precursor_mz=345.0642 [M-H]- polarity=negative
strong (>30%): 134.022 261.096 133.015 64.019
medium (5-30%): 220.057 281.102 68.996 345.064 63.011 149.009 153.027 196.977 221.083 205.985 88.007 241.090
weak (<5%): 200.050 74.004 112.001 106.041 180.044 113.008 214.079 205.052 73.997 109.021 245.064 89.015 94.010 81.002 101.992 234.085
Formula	C13H13F3N4O2S
Rdbe	8
Groups	sulfonamide, pyrimidine, trifluoromethyl
Smiles	O=S(=O)(Nc1cnc(CC2CC2)nc1)c1c[nH]c(C(F)(F)F)c1
Instrument	Orbitrap ID-X, MSn scans merged into one pseudo-MS2
Collision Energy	stepped or merged NCE 20/30/40/60
